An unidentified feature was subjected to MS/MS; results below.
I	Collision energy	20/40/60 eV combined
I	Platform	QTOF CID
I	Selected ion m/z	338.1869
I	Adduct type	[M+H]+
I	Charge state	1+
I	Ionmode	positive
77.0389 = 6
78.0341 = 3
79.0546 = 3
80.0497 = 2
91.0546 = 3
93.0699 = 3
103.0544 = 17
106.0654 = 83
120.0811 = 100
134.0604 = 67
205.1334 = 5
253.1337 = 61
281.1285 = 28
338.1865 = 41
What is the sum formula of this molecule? C20H23N3O2. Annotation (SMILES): O=C(CCc1ccncc1)NC(Cc1ccccc1)C(=O)NC1CC1.
